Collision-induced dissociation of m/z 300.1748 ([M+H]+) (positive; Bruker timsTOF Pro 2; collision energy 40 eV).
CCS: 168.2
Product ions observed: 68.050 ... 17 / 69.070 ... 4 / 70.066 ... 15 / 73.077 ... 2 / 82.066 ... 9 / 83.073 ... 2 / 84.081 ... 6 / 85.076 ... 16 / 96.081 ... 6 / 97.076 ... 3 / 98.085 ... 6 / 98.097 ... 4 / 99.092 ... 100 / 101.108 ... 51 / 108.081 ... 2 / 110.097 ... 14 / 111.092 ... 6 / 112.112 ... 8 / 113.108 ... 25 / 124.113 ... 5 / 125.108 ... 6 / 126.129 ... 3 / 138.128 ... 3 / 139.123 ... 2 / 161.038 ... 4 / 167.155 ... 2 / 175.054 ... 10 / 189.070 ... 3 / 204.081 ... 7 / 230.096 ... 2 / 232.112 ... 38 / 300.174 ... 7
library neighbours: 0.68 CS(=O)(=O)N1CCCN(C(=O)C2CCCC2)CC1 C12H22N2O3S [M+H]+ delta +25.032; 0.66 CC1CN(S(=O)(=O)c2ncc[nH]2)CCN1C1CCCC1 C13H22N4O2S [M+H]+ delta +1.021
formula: C14H25N3O2S
fragments: 232.112 C9H18N3O2S+, 113.108 C6H13N2+, 101.108 C5H13N2+, 99.092 C5H11N2+, 68.050 C4H6N+
smiles: N#CCCCS(=O)(=O)N1CCCN(CC2CCC2)CC1
